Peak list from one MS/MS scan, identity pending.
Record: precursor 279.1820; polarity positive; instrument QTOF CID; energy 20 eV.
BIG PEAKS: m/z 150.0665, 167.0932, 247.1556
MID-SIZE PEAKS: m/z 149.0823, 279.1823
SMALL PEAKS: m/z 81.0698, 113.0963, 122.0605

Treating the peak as [M+H]+ leaves a neutral of 279.1820 - 1.0073 = 278.1747 Da.
Considering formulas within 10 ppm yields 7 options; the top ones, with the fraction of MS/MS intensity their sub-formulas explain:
C14H22N4O2 +1.6 ppm, 100%
C12H27N2O3P -4.3 ppm, 99%
C13H27ClN2O2 -5.0 ppm, 97%
C13H26O6 +6.4 ppm, 57%
Consensus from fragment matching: C14H22N4O2 (+1.6 ppm error, RDBE 6).
MS2 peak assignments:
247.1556 C13H19N4O+, loss of methanol (CH4O)
167.0932 C7H11N4O+, loss of C7H12O
150.0665 C7H8N3O+, loss of C7H15NO
149.0823 C7H9N4+, loss of C7H14O2
122.0605 C7H8NO+, loss of C7H15N3O
81.0698 C6H9+, loss of C8H14N4O2
Observed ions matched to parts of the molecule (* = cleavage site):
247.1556 *C1(C(C)NC(=O)c2ccc(N(C)C)nn2)CCC1
167.0932 *NC(=O)c1ccc(N(C)C)nn1
150.0665 *C(=O)c1ccc(N(C)C)nn1
122.0605 *C(=O)NC(C)C1(*)CCC1
Correct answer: COC1(C(C)NC(=O)c2ccc(N(C)C)nn2)CCC1 with formula C14H22N4O2
Alternative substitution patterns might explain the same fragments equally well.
